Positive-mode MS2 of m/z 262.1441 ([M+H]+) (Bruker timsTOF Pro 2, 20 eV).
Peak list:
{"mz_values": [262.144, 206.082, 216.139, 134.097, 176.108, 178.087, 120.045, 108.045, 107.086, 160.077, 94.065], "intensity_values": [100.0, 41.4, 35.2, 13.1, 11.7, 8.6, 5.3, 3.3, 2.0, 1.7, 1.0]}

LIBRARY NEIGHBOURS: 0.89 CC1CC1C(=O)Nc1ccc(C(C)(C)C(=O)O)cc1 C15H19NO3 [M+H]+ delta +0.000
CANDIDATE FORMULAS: C15H19NO3 (+1.3 ppm), C8H19N7OS (-1.4 ppm), C10H19F4NO2 (+6.2 ppm); 9 CHNOPSFCl formulas within 10 ppm
FORMULA: C15H19NO3
FRAGMENTS: 216.139 C14H18NO+, 206.082 C11H12NO3+, 178.087 C10H12NO2+, 176.108 C11H14NO+, 134.097 C9H12N+, 120.045 C7H6NO+
NEUTRAL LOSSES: CH2O2 (formic acid (or H2O + CO)) to 216.139
GROUPS: carboxylic acid; amide; benzene ring
SMILES: C=CCCC(=O)Nc1ccc(C(C)(C)C(=O)O)cc1
